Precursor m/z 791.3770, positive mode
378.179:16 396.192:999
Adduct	[2M+H]+
Neutral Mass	395.1845
Formula	C22H25N3O4
Fragments	396.192 C22H26N3O4+
Instrument	Bruker timsTOF Pro 2
Collision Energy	20 eV
Ccs	271.7
